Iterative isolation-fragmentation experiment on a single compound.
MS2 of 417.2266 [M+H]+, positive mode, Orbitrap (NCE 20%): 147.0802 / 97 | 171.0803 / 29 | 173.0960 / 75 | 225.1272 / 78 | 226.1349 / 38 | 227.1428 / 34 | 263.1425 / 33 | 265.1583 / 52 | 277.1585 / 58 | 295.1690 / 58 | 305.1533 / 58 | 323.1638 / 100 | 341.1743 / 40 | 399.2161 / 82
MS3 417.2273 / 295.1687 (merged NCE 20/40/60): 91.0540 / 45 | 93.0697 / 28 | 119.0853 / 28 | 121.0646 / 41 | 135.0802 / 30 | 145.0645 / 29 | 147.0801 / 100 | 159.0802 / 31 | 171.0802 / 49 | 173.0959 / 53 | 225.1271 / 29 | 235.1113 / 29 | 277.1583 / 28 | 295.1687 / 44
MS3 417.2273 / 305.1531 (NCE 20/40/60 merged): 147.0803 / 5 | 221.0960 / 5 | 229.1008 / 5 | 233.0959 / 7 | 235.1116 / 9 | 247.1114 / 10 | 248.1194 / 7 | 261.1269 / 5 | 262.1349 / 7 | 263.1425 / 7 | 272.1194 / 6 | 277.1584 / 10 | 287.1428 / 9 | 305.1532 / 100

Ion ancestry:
C24H33O6+, minus C4H10O4 gives C20H23O2+
C24H33O6+, minus C3H12O4 gives C21H21O2+
- State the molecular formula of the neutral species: C24H32O6
- Which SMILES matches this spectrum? C1CC2=CC(=O)C=CC2(C)C2C(O)CC3(C)C(CC4OC(C)(C)OC43C(=O)CO)C12
- Name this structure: Desonide
